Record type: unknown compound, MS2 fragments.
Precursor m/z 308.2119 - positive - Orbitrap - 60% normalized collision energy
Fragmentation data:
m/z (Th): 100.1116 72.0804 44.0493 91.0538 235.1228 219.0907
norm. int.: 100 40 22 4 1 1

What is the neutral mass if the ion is [M+H]+? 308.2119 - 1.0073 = 307.2046 Da.
Within 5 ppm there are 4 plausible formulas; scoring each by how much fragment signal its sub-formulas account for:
C10H23F2N9 +0.6 ppm, 97%
C20H25N3 -0.7 ppm, 99%
C17H26FN3O -4.5 ppm, 99%
Coverage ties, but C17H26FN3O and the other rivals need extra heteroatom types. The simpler C20H25N3 is right (-0.7 ppm; RDBE 10).
With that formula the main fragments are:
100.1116 C6H14N+, loss of C14H12N2
91.0538 C7H7+, loss of C13H19N3; benzyl/tropylium
72.0804 C4H10N+, loss of C16H16N2
44.0493 C2H6N+, loss of C18H20N2
Substructure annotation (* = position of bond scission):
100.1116 *CCN(CC)CC
91.0538 *Cc1ccccc1
72.0804 *N(CC)CC
Matched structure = RL4C6UA9R2, C20H25N3, CCN(CC)CCn1c(Cc2ccccc2)nc2ccccc21
